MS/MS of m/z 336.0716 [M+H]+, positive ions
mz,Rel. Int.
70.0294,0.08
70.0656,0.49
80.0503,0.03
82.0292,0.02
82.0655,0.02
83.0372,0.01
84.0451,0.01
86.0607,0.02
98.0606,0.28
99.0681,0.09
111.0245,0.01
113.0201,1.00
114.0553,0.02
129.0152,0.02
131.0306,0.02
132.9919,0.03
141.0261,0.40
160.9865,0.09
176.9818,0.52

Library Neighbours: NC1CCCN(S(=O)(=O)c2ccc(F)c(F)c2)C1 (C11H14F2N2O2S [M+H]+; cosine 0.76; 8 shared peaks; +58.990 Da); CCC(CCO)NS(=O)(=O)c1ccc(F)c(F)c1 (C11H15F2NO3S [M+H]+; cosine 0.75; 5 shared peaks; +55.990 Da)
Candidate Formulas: C13H15F2NO5S (+1.3 ppm), C19H11ClFN3 (+5.3 ppm), C12H17NO8S (-9.4 ppm); 84 CHNOPSFCl formulas within 10 ppm
Formula: C13H15F2NO5S
Fragments: 160.9865 C6H3F2OS+; 113.0201 C6H3F2+; 99.0681 C5H9NO+; 98.0606 C5H8NO+; 70.0656 C4H8N+
Rdbe: 6
Smiles: S(=O)(=O)(c1ccc(F)c(F)c1)N1CC(C)OC(C(=O)OC)C1
Name: methyl (2R,6R)-4-(3,4-difluorobenzenesulfonyl)-6-methylmorpholine-2-carboxylate
Instrument: Bruker timsTOF Pro 2
Collision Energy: 40 eV
Ccs: 174.8
